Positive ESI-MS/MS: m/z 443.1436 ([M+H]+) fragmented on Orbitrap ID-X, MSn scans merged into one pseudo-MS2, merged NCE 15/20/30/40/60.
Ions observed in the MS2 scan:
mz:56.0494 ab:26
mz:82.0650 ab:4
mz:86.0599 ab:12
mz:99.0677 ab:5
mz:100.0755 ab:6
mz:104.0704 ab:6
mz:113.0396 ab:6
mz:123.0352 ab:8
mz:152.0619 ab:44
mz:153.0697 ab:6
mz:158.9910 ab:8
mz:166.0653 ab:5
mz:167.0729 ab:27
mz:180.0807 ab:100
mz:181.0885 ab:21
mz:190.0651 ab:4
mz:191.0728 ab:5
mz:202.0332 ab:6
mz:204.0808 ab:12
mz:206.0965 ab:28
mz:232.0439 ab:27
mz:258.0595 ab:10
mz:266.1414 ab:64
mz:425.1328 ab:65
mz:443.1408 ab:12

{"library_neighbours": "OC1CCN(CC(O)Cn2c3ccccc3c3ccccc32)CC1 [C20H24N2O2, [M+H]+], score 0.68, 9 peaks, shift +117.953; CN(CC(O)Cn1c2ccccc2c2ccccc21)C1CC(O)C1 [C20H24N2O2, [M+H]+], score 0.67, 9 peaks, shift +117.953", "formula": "C23H23FN2O4S", "fragments": "425.1328 C23H22FN2O3S+, 232.0439 C9H11FNO3S+, 206.0965 C15H12N+, 180.0807 C13H10N+, 56.0494 C3H6N+", "neutral_losses": "H2O (water) to 425.1328", "smiles": "c1cccc2c1c1ccccc1n2CC(O)CN(CCO)S(=O)(=O)c1ccc(F)cc1"}
